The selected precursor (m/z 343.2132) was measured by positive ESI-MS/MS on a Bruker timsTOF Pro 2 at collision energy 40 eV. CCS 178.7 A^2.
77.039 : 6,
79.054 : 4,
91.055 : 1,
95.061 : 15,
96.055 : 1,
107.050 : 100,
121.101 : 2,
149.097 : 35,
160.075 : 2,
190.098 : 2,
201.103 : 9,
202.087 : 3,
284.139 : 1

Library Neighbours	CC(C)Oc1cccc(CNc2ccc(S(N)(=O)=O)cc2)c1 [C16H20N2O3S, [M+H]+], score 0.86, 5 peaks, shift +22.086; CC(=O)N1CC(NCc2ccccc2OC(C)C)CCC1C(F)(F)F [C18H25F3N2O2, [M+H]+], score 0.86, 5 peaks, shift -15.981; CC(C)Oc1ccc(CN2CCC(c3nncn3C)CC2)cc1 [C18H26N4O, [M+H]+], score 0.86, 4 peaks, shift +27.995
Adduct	[M+H]+
Neutral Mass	342.2056
Candidate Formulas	C10H28FN8O2P (+0.7 ppm), C19H26N4O2 (+1.0 ppm), C13H32Cl2N6 (-1.8 ppm), C17H25F3N4 (+8.2 ppm); 33 CHNOPSFCl formulas within 10 ppm
Formula	C19H26N4O2
Diagnostic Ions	77.039 = phenyl
Smiles	CC(C)Oc1cccc(CNC2CCC(=O)NC2c2ccnn2C)c1
